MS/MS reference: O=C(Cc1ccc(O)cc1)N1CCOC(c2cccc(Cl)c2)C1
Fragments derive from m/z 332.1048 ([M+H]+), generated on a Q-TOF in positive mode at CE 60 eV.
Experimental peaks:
S (above 30% of base peak): 107.0494 [C7H7O+] | M (5-30%): 77.0387 [C6H5+], 79.0541 [C6H7+], 119.0731 [C8H9N+], 130.0656 [C9H8N+] | W (below 5%): 103.0542 [C8H7+], 117.0573 [C8H7N+], 118.0654 [C8H8N+], 125.0154 [C7H6Cl+], 128.0623 [C10H8+], 144.0808 [C10H10N+], 153.0338
Collision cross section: 182.1
